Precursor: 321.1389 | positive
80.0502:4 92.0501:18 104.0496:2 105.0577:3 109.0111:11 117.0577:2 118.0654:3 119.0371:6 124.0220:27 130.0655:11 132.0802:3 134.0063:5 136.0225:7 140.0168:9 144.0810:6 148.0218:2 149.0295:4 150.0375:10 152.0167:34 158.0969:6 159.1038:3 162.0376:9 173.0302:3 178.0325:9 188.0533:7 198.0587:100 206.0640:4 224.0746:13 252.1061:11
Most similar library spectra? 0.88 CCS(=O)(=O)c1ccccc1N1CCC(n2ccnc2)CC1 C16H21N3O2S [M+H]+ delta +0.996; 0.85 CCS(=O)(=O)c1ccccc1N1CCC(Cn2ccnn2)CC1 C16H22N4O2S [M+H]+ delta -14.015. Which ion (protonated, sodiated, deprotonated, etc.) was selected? [M+H]+. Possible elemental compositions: C10H23F3N4S2 (0.0 ppm), C15H20N4O2S (+2.9 ppm), C14H22ClF5 (-4.4 ppm), C11H20N4O7 (-4.9 ppm), C10H18F2N8S (-8.4 ppm); 49 CHNOPSFCl formulas within 10 ppm. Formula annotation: C15H20N4O2S. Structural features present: sulfone; aniline nitrogen; benzene ring; piperidine. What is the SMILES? c1ccc(N2CCC(n3ccnn3)CC2)c(S(=O)(=O)CC)c1. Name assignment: 1-[2-(ethanesulfonyl)phenyl]-4-(1H-1,2,3-triazol-1-yl)piperidine. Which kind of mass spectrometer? Bruker timsTOF Pro 2. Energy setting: 40 eV. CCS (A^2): 167.9.
